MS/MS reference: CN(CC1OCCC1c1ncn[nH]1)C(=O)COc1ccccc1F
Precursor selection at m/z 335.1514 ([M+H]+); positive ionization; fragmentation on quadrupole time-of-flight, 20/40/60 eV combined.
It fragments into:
Short (up to 5%)	276.114 [C14H15FN3O2+] / 223.119 [C10H15N4O2+] / 184.077 [C9H11FNO2+] / 183.124 [C8H15N4O+] / 123.043 [C7H7O2+] / 97.045 [C6H6F+] / 96.056 / 95.029 [C6H4F+] / 82.041
Medium (5 to 30%)	180.101 [C10H14NO2+] / 137.083 / 134.072 / 125.040 [C7H6FO+] / 124.088 / 122.072 / 110.072 [C5H8N3+] / 108.056 / 98.060 [C5H8NO+]
Tall (over 30%)	335.152 [C16H20FN4O3+] / 152.083
